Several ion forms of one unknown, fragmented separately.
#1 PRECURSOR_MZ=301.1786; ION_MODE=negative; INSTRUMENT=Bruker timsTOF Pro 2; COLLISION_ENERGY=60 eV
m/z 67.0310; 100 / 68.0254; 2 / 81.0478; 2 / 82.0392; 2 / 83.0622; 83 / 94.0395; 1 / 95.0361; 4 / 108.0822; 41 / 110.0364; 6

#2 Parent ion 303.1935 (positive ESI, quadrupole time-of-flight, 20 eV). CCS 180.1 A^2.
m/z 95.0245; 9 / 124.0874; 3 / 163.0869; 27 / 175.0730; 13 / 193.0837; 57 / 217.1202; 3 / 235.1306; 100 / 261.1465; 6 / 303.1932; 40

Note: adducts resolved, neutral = 302.1859 from 301.1786 as [M-H]-, 302.1862 from 303.1935 as [M+H]+.
Assigned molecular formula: C15H22N6O
Which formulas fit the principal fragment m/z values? from the [M+H]+ precursor, 235.1306 C10H15N6O+; 193.0837 C7H9N6O+; 175.0730 C7H7N6+; 163.0869 C9H11N2O+; 95.0245 C4H3N2O+
Structure, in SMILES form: CC(C)n1ncnc1CNC(=O)c1ccnn1C1CCCC1
Compound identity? 1-cyclopentyl-N-{[1-(propan-2-yl)-1H-1,2,4-triazol-5-yl]methyl}-1H-pyrazole-5-carboxamide
